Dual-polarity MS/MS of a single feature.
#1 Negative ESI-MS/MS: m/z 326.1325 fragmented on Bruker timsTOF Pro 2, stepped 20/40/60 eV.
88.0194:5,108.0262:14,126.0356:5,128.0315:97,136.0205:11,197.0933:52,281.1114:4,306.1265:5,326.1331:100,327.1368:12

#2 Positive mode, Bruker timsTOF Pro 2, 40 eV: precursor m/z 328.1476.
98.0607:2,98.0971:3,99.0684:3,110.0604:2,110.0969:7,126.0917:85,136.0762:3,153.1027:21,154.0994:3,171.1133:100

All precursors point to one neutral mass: 327.1398 from 326.1325 as [M-H]-, 327.1403 from 328.1476 as [M+H]+.
Question: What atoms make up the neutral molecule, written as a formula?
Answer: C15H19F2N3O3
Question: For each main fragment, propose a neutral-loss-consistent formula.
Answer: from the [M+H]+ precursor, 171.1133 C8H15N2O2+; 153.1027 C8H13N2O+; 136.0762 C8H10NO+; 126.0917 C7H12NO+; 110.0969 C7H12N+
Question: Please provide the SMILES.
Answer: CC(C(=O)Nc1cc(F)ccc1F)N1CCCC(O)(C(N)=O)C1
